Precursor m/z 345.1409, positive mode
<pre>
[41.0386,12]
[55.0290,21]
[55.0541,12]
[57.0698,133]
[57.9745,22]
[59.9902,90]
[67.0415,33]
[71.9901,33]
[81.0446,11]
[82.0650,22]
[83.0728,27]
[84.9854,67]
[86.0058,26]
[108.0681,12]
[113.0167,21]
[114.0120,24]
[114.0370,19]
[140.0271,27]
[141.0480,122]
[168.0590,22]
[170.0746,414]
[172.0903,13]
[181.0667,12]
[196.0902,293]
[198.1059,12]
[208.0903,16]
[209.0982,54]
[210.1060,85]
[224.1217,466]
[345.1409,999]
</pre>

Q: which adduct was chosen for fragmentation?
[M+H]+
Possible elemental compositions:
C14H24N4O2S2 (-1.3 ppm), C15H30Cl2O2S (-2.1 ppm), C11H25FN4O3S2 (-4.6 ppm), C17H23F2O3P (-4.8 ppm); 36 CHNOPSFCl formulas within 5 ppm
Molecular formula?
C14H24N4O2S2
Label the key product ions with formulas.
224.1217 C11H18N3S+; 196.0902 C9H14N3S+; 170.0746 C7H12N3S+; 141.0480 C6H9N2S+; 57.0698 C4H9+
Substructures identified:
sulfonamide; piperidine
Enter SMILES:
CC(C)(C)c1nnc(N2CCCC(NS(=O)(=O)C3CC3)C2)s1
Which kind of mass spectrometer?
Orbitrap ID-X, MSn scans merged into one pseudo-MS2
Which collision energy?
merged NCE 20/40/60
